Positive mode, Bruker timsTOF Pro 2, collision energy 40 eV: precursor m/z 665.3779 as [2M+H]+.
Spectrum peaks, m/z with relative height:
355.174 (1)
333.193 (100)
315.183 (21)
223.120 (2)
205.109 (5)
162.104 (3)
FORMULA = C17H24N4O3
SMILES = CCc1oc(C(=O)NCC2CC(c3nncn3C)CC2O)cc1C
